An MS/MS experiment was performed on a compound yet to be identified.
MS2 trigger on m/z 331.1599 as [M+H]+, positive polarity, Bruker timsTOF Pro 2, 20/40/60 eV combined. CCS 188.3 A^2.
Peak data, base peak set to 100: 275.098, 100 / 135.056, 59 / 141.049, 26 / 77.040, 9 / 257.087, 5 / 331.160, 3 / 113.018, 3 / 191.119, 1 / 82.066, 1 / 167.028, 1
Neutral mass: 330.1514
Ion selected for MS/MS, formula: C17H23N4OS+
Fragment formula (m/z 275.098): C13H15N4OS+
Formula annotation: C17H22N4OS
How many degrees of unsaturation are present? 9
Can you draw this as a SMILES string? CC(C)(C)n1nc(C2CC2)cc1C(=O)Nc1nc(C2CC2)cs1
Any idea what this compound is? 1-tert-butyl-3-cyclopropyl-N-(4-cyclopropyl-1,3-thiazol-2-yl)-1H-pyrazole-5-carboxamide
